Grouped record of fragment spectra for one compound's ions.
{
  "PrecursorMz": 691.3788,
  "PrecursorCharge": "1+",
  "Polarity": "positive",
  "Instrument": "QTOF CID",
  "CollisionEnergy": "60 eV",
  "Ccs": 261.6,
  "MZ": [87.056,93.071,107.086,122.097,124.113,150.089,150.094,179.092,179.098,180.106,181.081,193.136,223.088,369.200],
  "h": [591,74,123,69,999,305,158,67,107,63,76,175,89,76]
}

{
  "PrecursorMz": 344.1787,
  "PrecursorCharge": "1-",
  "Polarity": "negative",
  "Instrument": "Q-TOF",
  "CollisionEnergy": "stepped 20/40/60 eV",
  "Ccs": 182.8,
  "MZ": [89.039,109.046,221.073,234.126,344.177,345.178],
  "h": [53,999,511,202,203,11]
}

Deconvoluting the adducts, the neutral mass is 345.1858 from 691.3788 as [2M+H]+; 345.1860 from 344.1787 as [M-H]-.
Elemental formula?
C19H24FN3O2
Top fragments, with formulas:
from the [2M+H]+ precursor, 223.088 C11H12FN2O2+, 179.098 C10H12FN2+, 124.113 C8H14N+, 107.086 C8H11+, 87.056 C3H7N2O+
Annotated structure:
O=C(Cc1cccc(F)c1)NCCNC(=O)N1CC2CC=CCC2C1
What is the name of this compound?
N-{2-[(2,3,3a,4,7,7a-hexahydro-1H-isoindole-2-carbonyl)amino]ethyl}-2-(3-fluorophenyl)acetamide
